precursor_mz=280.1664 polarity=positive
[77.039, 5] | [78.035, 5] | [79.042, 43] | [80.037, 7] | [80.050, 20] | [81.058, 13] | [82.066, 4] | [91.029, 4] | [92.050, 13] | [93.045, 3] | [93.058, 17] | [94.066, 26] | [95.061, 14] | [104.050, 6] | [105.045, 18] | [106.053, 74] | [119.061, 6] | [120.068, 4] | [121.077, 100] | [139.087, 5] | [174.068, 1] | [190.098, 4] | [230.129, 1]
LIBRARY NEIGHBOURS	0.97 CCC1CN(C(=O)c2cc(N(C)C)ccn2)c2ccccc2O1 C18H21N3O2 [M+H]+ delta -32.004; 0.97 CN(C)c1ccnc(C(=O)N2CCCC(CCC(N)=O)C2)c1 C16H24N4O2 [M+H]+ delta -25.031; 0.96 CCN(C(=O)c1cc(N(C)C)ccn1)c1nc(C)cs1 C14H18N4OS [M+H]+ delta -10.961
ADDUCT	[M+H]+
CANDIDATE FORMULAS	C11H22FN3O4 (-1.1 ppm), C14H21N3O3 (+3.0 ppm), C12H18FN7 (-5.9 ppm), C9H22ClN7O (+6.0 ppm); 12 CHNOPSFCl formulas within 10 ppm
FORMULA	C14H21N3O3
FRAGMENTS	121.077 C7H9N2+, 106.053 C6H6N2+, 105.045 C6H5N2+, 94.066 C6H8N+, 93.058 C6H7N+, 81.058 C5H7N+, 80.050 C5H6N+, 79.042 C5H5N+
SMILES	COC1CC(CO)N(C(=O)c2cc(N(C)C)ccn2)C1
INSTRUMENT	Bruker timsTOF Pro 2
COLLISION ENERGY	60 eV
CCS	165.0
